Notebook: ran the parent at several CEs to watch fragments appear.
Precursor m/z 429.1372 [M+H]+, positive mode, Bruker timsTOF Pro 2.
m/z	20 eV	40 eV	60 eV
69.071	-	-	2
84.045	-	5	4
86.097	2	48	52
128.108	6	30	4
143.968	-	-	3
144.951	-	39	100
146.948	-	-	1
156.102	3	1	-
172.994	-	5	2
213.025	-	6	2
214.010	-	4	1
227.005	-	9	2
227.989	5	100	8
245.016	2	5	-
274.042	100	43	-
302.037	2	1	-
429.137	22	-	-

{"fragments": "227.989 C9H7ClNO2S+; 144.951 C5H2ClOS+; 128.108 C7H14NO+; 86.097 C5H12N+", "formula": "C18H25ClN4O4S", "smiles": "CC(C)(C)C(NC(C)=O)C(=O)N1CC(CNC(=O)c2cc(Cl)cs2)(C(N)=O)C1"}
